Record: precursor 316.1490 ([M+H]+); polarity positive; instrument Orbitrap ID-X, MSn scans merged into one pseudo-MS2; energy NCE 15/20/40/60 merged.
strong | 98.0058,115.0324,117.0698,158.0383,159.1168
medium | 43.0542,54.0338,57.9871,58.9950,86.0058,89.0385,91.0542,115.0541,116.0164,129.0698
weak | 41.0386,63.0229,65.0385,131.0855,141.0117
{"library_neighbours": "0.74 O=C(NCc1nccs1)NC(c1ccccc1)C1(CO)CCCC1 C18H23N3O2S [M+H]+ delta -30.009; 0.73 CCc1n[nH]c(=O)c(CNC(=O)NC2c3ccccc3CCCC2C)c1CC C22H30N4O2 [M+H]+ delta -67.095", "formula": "C17H21N3OS", "diagnostic_ions": "91.0542 = benzyl/tropylium", "groups": "urea, benzene ring, thiazole", "smiles": "CC1(C)CCC(NC(=O)NCc2nccs2)c2ccccc21"}
